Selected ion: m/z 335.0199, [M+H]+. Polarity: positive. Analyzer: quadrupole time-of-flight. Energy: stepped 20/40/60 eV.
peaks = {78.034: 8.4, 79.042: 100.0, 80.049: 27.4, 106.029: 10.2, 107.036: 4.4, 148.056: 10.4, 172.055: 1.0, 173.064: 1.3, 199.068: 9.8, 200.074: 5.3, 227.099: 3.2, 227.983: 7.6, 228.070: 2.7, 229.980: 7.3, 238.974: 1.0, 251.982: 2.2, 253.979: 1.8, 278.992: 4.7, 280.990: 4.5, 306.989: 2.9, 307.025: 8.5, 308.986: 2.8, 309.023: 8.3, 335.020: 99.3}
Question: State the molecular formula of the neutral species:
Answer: C15H12BrFN2O
Question: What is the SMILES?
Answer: O=C(c1ccncc1)N1CCCc2c(F)cc(Br)cc21
